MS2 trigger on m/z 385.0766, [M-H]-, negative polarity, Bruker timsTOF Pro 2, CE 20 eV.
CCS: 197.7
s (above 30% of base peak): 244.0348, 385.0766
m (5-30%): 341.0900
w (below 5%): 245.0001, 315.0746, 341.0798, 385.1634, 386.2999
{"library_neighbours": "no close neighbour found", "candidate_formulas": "C18H15FN4O3S (-2.6 ppm), C11H21F3O9S (-5.1 ppm), C18H15ClF4N2O (+7.7 ppm); 191 CHNOPSFCl formulas within 10 ppm", "formula": "C18H15FN4O3S", "neutral_losses": "CO2 (carbon dioxide) to 341.0900", "groups": "carboxylic acid; amide; benzene ring; pyrrolidine; thiophene; aryl fluoride", "smiles": "O=C(O)C1CCCN1C(=O)c1nc(-c2cccs2)n(-c2ccc(F)cc2)n1", "name": "1-[1-(4-fluorophenyl)-5-(thiophen-2-yl)-1H-1,2,4-triazole-3-carbonyl]pyrrolidine-2-carboxylic acid"}
